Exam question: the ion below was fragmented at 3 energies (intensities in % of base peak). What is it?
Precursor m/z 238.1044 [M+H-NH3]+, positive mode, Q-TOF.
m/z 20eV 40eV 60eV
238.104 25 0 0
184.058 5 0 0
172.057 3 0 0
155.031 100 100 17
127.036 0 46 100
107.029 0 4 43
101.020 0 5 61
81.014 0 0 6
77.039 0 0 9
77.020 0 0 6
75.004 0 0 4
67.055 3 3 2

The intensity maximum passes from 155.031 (C8H5F2O+) at low energy to 127.036 (C7H5F2+) at high energy.
- Assign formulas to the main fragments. 155.031 C8H5F2O+, 127.036 C7H5F2+, 107.029 C7H4F+
- What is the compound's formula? C13H16F2N2O
- Elucidated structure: c1c(F)c(C)cc(F)c1C(=O)NCC1CC(N)C1
